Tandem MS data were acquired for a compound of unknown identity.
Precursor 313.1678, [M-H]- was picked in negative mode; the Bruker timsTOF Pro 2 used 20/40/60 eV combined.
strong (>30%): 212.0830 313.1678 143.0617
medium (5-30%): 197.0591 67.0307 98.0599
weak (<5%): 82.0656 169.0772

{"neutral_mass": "314.1743", "formula": "C17H22N4O2", "rdbe": "9", "groups": "alcohol, urea, benzene ring, pyrrolidine, imidazole", "smiles": "CC(NC(=O)N1CCCC1CO)c1cccc(-n2ccnc2)c1"}
